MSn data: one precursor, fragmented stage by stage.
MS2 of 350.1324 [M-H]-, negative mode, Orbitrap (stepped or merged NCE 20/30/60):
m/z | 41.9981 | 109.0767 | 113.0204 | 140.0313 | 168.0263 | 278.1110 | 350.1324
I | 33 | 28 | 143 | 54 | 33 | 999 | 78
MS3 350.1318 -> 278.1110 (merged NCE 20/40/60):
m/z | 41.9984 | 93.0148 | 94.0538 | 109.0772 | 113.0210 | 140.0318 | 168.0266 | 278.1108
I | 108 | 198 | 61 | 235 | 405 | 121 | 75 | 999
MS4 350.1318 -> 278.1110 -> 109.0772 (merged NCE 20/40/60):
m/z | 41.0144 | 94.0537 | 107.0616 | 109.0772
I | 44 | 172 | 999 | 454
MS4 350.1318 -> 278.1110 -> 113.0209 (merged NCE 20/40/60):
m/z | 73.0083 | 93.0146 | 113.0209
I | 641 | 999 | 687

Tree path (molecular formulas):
C17H18F2N3O3- -(C3H4O2)-> C14H14F2N3O- -(C8H5F2NO)-> C6H9N2-
C17H18F2N3O3- -(C3H4O2)-> C14H14F2N3O- -(C8H11N3O)-> C6H3F2-
Formula: C17H19F2N3O3
Smiles: Cc1nn(C)c(C)c1C(=O)N(CCC(=O)O)Cc1ccc(F)c(F)c1
Name: 3-{N-[(3,4-difluorophenyl)methyl]-1-(1,3,5-trimethyl-1H-pyrazol-4-yl)formamido}propanoic acid
